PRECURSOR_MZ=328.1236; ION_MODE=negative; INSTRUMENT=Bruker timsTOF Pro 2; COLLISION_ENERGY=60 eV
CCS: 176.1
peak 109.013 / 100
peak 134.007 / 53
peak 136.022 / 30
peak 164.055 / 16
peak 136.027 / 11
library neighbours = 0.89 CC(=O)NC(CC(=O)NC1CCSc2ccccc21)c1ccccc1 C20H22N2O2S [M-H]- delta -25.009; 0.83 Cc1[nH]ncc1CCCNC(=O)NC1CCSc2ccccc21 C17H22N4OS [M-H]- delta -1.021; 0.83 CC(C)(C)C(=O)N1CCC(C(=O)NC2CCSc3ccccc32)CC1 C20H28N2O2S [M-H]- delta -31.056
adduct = [M-H]-
neutral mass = 329.1310
formula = C16H19N5OS
precursor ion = C16H18N5OS-
smiles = O=C(NCc1nnc2n1CCC2)NC1CCSc2ccccc21
